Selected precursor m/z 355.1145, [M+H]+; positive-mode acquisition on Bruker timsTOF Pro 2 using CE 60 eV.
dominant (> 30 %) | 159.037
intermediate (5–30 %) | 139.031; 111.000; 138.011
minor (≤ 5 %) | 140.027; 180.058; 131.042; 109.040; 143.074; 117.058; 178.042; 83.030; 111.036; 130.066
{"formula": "C16H17ClF2N4O", "smiles": "c1(N2CCC(NC(=O)c3cn(C)nc3C(F)F)C2)ccc(Cl)cc1", "name": "N-[1-(4-chlorophenyl)pyrrolidin-3-yl]-3-(difluoromethyl)-1-methyl-1H-pyrazole-4-carboxamide"}
